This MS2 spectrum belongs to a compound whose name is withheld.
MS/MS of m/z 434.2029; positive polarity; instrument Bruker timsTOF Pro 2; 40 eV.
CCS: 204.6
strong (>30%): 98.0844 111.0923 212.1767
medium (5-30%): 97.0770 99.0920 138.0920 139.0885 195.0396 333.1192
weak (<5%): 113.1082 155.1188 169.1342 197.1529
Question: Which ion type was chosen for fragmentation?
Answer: [M+H]+
Question: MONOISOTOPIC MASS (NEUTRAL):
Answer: 433.1948
Question: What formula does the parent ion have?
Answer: C21H29FN5O2S+
Question: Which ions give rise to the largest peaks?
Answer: 212.1767 C11H22N3O+, 111.0923 C6H11N2+, 98.0844 C5H10N2+
Question: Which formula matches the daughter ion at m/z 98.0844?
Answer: C5H10N2+
Question: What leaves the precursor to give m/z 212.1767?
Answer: C10H7FN2OS
Question: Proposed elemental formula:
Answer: C21H28FN5O2S
Question: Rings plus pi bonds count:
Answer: 10
Question: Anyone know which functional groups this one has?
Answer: amide, tertiary amine, benzene ring, piperazine, thiazole, aryl fluoride
Question: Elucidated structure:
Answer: CC(C)CNC(=O)CN1CCN(CC(=O)Nc2nc(-c3ccc(F)cc3)cs2)CC1
